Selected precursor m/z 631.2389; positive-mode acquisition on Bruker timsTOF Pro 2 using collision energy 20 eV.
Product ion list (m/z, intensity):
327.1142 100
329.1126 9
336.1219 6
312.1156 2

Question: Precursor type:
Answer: [2M+Na]+
Question: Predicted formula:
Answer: C16H20N2O2S
